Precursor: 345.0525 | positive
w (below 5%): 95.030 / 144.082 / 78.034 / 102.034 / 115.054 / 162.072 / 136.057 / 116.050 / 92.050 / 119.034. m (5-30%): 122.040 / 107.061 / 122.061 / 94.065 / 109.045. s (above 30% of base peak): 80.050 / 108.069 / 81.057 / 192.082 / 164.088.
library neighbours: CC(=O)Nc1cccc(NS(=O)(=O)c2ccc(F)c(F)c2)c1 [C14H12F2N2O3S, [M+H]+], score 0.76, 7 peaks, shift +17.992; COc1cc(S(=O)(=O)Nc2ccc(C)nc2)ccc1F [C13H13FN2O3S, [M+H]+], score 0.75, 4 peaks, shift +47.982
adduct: [M+H]+
formula: C14H11F3N2O3S
rdbe: 9
smiles: c1(F)ccc(S(=O)(=O)Nc2cccc(NC(C)=O)c2)c(F)c1F
instrument: Bruker timsTOF Pro 2
collision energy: 60 eV
ccs: 174.8
